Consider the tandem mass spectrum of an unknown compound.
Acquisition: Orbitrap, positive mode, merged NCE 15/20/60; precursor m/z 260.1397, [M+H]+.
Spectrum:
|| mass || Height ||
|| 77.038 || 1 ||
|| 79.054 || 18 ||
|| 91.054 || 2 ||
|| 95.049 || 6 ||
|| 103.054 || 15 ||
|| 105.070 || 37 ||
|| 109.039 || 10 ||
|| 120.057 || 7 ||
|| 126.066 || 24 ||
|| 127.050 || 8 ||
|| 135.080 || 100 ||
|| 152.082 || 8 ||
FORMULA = C14H17N3O2
SMILES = c1cc(C(C)NC(=O)c2ccn(C)n2)ccc1OC
